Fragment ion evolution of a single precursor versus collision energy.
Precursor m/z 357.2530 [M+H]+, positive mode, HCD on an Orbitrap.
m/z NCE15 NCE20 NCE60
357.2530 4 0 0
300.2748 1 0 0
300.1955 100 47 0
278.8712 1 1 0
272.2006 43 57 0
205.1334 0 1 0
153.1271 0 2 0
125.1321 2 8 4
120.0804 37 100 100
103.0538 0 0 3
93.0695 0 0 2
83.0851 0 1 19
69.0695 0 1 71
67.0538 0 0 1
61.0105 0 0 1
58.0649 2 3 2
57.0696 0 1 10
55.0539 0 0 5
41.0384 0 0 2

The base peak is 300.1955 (C19H26NO2+) when the collision energy is low and 120.0804 (C8H10N+) when it is high.
{"fragments": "300.1955 C19H26NO2+, 272.2006 C18H26NO+, 120.0804 C8H10N+, 83.0851 C6H11+, 69.0695 C5H9+, 57.0696 C4H9+", "formula": "C22H32N2O2", "smiles": "CC(C)C1CCC(C(=O)NC(Cc2ccccc2)C(=O)NC2CC2)CC1"}
